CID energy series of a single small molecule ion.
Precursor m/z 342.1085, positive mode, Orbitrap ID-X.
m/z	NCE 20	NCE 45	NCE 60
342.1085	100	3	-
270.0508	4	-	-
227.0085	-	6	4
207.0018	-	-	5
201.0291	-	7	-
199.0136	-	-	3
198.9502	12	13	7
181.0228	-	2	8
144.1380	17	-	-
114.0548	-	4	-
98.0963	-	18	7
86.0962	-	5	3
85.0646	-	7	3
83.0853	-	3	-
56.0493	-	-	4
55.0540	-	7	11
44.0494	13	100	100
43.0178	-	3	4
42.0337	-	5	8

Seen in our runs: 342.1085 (C15H18F2N3O2S+) tops the low-energy scan, 44.0494 (C2H6N+) tops the high-energy scan.
- Ion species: [M+H]+
- Annotated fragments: 98.0963 C6H12N+, 55.0540 C4H7+, 44.0494 C2H6N+
- What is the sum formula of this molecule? C15H17F2N3O2S
- Proposed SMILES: CN(CC1(C)COC1)C(=O)Nc1cccc2nc(C(F)F)sc12
